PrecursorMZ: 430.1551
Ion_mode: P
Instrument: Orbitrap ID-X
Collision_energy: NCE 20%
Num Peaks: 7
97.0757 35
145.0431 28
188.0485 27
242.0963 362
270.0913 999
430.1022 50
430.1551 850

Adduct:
[M+H]+
Formula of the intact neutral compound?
C20H23N5O4S
What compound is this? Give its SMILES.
CCn1cnc(S(=O)(=O)N2CCC(C(=O)Nc3cccc(-c4ccno4)c3)CC2)c1
Annotated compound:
1-[(1-ETHYL-1H-IMIDAZOL-4-YL)SULFONYL]-N-[3-(1,2-OXAZOL-5-YL)PHENYL]PIPERIDINE-4-CARBOXAMIDE
